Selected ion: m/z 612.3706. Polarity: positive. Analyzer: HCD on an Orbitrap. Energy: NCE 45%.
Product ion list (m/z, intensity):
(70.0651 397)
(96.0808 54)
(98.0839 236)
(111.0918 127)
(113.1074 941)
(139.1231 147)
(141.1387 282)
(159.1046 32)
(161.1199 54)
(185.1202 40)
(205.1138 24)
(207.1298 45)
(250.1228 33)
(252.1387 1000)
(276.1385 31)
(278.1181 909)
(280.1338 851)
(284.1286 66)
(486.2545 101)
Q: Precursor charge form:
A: [M+H]+
Q: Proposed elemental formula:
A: C37H46FN5O2
Q: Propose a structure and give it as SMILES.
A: C(CCN1CCN(C)CC1)n1c(C)c(C)c2cc(Oc3cccc(C(=O)N4CCN(CCc5ccc(F)cc5)CC4)c3)ccc21
